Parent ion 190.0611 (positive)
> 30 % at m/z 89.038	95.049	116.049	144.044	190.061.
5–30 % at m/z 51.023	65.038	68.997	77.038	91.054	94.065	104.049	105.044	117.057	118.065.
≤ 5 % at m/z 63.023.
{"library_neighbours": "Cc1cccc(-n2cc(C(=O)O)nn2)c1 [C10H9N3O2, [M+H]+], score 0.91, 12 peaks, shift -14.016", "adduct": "[M+H]+", "formula": "C9H7N3O2", "smiles": "n1(-c2ccccc2)cc(C(=O)O)nn1", "instrument": "Orbitrap ID-X", "collision_energy": "NCE 20/30/60 merged"}
